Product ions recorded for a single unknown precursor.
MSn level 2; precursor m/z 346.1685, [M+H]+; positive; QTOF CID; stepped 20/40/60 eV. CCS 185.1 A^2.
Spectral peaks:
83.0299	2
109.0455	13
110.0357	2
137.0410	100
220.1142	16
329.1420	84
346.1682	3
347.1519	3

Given [M+H]+, one obtains M = 346.1685 - 1.0073 = 345.1612 Da.
Within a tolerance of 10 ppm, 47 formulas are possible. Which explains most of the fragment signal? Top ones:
C14H21F2N5O3 -0.1 ppm, 98%
C15H25FN3O3P -1.5 ppm, 98%
C17H20FN5O2 +3.2 ppm, 98%
C12H21ClFN9 +5.7 ppm, 98%
C14H24FN5O2S -6.5 ppm, 98%
Coverage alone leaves C17H20FN5O2 and C14H21F2N5O3 tied. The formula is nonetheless C17H20FN5O2 (+3.2 ppm, RDBE 10).
Main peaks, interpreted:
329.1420 C17H18FN4O2+, loss of ammonia (H3N)
220.1142 C13H15FNO+, loss of C4H6N4O
137.0410 C8H6FO+, loss of C9H15N5O
109.0455 C7H6F+, loss of C10H15N5O2; fluorobenzyl
ID: Cc1cccc(C(=O)N2CCC(n3cnc(C(N)=O)c3N)CC2)c1F  FORMULA: C17H20FN5O2
